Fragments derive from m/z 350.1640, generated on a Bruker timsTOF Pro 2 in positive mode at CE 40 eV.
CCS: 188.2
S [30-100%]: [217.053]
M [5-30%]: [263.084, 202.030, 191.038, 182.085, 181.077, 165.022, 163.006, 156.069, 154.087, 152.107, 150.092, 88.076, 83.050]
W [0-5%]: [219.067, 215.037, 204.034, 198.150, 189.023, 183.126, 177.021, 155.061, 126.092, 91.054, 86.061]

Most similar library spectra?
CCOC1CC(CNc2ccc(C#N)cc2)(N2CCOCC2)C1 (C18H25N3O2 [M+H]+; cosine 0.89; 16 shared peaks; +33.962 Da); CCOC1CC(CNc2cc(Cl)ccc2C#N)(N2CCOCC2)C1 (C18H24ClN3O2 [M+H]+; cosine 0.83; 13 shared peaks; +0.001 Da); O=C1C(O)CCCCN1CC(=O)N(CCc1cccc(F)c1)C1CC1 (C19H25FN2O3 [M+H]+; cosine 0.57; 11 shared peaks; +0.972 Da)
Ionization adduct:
[M+H]+
So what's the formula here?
C18H24ClN3O2
What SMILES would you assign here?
CCOC1CC(CNc2ccc(C#N)c(Cl)c2)(N2CCOCC2)C1
